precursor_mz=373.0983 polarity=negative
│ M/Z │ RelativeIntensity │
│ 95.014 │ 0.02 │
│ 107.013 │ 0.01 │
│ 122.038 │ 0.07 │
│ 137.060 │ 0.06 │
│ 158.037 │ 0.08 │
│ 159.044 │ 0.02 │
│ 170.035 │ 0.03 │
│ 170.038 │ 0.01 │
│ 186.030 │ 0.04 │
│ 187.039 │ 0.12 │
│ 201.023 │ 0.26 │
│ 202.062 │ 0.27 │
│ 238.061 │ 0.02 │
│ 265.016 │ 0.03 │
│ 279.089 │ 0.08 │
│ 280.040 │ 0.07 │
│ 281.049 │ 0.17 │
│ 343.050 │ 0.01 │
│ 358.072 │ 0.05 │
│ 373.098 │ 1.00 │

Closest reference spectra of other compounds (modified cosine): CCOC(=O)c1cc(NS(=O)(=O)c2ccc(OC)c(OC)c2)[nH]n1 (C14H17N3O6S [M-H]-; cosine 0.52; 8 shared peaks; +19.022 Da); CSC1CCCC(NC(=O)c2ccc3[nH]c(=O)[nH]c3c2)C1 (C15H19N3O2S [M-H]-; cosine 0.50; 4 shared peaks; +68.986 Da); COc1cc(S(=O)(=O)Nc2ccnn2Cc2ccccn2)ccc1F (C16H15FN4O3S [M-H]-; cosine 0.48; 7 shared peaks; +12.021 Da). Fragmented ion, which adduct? [M-H]-. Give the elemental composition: C17H18N4O4S. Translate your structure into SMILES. c1ccc(Cn2ccc(NS(=O)(=O)c3ccc(OC)c(OC)c3)n2)nc1. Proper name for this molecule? 3,4-dimethoxy-N-{1-[(pyridin-2-yl)methyl]-1H-pyrazol-3-yl}benzene-1-sulfonamide. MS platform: Bruker timsTOF Pro 2. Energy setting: 20/40/60 eV combined. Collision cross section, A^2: 186.3.
